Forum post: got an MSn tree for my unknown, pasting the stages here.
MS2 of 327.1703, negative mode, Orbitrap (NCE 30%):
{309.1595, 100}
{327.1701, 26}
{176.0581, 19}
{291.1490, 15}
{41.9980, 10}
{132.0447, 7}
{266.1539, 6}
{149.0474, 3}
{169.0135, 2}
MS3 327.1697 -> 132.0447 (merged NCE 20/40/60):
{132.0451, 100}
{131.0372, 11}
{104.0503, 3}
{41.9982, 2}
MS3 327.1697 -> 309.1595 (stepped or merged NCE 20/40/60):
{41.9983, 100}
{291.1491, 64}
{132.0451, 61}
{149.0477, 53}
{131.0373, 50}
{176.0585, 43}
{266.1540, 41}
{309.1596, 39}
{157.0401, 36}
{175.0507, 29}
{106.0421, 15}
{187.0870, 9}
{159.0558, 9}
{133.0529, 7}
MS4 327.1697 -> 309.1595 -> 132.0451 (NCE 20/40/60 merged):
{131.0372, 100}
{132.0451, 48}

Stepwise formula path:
C19H23N2O3- -(C11H17NO2)-> C8H6NO-
C19H23N2O3- -(H2O)-> C19H21N2O2- -(C11H15NO)-> C8H6NO-
{"adduct": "[M-H]-", "formula": "C19H24N2O3", "name": "labetalol", "smiles": "CC(CCc1ccccc1)NCC(O)c1ccc(O)c(C(N)=O)c1"}
